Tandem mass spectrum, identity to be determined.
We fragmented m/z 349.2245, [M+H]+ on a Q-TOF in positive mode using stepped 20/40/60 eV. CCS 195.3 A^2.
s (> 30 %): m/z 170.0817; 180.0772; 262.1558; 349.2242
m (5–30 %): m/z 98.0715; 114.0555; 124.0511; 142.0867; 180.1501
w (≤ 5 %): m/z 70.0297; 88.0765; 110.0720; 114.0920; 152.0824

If [M+H]+ is correct, the neutral compound is 349.2245 - 1.0073 = 348.2172 Da.
With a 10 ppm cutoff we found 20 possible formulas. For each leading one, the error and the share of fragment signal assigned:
C11H28N10OS +1.1 ppm, 100%
C16H33N2O4P -1.6 ppm, 100%
C18H28N4O3 +3.1 ppm, 100%
Candidate C18H28N4O3 preferred (+3.1 ppm, RDBE 7); candidates such as C11H28N10OS achieve the same coverage only with more heteroatom kinds.
Observed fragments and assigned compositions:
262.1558 C14H20N3O2+, loss of morpholine (C4H9NO)
180.1501 C10H18N3+, loss of C8H11NO3
180.0772 C8H10N3O2+, loss of C10H19NO
170.0817 C8H12NO3+, loss of C10H17N3
142.0867 C7H12NO2+, loss of C11H17N3O
124.0511 C5H6N3O+, loss of C13H23NO2
114.0555 C5H8NO2+, loss of C13H21N3O
98.0715 C4H8N3+, loss of C14H21NO3
88.0765 C4H10NO+, loss of C14H19N3O2
Cleaved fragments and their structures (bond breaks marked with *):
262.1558 *C(=O)CCC(=O)Nc1cc(C2CCCCC2)nn1C
180.1501 *Nc1cc(C2CCCCC2)nn1C
180.0772 *C(=O)CCC(=O)Nc1cc(*)nn1C
170.0817 *C(=O)CCC(=O)N1CCOCC1
Compound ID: N-(3-cyclohexyl-1-methyl-1H-pyrazol-5-yl)-4-(morpholin-4-yl)-4-oxobutanamide; molecular formula C18H28N4O3; SMILES Cn1nc(C2CCCCC2)cc1NC(=O)CCC(=O)N1CCOCC1
Remember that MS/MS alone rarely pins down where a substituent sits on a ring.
